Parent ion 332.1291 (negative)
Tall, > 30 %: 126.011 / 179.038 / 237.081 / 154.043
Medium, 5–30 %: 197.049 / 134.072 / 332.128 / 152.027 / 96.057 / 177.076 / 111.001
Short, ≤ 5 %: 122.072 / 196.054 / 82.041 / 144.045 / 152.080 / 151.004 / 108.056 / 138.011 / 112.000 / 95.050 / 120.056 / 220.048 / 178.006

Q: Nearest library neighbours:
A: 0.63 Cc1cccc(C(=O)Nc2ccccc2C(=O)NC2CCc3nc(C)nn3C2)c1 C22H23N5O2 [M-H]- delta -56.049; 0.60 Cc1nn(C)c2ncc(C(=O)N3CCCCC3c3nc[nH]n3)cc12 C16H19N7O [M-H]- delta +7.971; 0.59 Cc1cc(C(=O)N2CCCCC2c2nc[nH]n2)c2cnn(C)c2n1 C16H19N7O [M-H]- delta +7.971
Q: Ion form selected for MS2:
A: [M-H]-
Q: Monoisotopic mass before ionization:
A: 333.1356
Q: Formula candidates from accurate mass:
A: C9H19F4N7S (+1.5 ppm), C16H20ClN5O (+2.2 ppm), C8H24ClN7O3S (+4.2 ppm), C11H20ClF4N5 (+6.1 ppm); 54 CHNOPSFCl formulas within 10 ppm
Q: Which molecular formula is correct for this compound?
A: C16H20ClN5O
Q: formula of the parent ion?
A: C16H19ClN5O-
Q: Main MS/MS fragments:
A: 237.081 C12H14ClN2O-, 197.049 C9H10ClN2O-, 179.038 C9H8ClN2-, 154.043 C8H9ClN-, 126.011 C6H5ClN-
Q: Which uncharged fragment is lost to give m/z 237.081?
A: C4H5N3
Q: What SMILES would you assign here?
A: CCNc1ccc(Cl)cc1C(=O)NC1CCc2nc(C)nn2C1
Q: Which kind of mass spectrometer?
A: Bruker timsTOF Pro 2
Q: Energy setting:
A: 40 eV
Q: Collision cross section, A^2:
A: 180.8
